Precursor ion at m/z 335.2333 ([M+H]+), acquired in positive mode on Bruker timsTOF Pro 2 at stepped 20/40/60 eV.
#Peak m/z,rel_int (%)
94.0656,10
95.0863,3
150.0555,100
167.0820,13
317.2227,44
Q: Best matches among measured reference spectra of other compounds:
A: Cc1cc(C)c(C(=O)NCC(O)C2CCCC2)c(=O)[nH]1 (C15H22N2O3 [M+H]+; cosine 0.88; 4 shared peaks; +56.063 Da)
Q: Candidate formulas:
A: C19H30N2O3 (+1.1 ppm), C12H27FN8O2 (+5.8 ppm), C17H27FN6 (-6.3 ppm), C19H30F4 (-7.0 ppm), C14H28F2N6O (-9.7 ppm); 16 CHNOPSFCl formulas within 10 ppm
Q: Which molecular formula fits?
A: C19H30N2O3
Q: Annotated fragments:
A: 317.2227 C19H29N2O2+, 167.0820 C8H11N2O2+, 150.0555 C8H8NO2+, 95.0863 C7H11+, 94.0656 C6H8N+
Q: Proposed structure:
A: Cc1cc(C)c(C(=O)NCC2(O)CCC(C(C)(C)C)CC2)c(=O)[nH]1
